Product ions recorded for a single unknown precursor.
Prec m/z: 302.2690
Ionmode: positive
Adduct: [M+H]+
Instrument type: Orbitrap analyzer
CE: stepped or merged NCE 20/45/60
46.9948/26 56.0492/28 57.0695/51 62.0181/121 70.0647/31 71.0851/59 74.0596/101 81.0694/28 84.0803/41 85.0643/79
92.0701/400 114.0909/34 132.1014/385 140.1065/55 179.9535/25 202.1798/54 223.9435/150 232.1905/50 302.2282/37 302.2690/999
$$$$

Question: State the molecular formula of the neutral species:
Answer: C17H35NO3
Question: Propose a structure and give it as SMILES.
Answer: CCC(C)(C)OCC(O)CN1C(C)(C)CC(O)CC1(C)C
